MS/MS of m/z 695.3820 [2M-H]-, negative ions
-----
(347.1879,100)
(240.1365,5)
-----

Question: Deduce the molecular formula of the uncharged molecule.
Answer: C21H24N4O
Question: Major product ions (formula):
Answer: 347.1879 C21H23N4O-
Question: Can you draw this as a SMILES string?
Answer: Oc1cccc(CNc2ccc(Cc3nnc4n3CCCCC4)cc2)c1
Question: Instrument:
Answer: Bruker timsTOF Pro 2
Question: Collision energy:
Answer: stepped 20/40/60 eV
Question: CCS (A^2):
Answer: 254.6
